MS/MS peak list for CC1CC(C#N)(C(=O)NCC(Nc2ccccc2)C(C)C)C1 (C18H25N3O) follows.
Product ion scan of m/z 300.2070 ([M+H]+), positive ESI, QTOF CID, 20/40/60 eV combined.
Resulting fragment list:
Dominant | 94.065 [C6H8N+], 139.087 [C7H11N2O+], 151.087 [C8H11N2O+], 207.150 [C12H19N2O+], 300.208 [C18H26N3O+]
Intermediate | 67.054 [C5H7+], 69.070 [C5H9+], 77.039 [C6H5+], 106.065 [C7H8N+], 108.081 [C7H10N+], 111.092 [C6H11N2+], 122.060 [C7H8NO+]
Minor | 65.039 [C5H5+], 96.081 [C6H10N+], 97.040 [C4H5N2O+], 283.181 [C18H23N2O+]
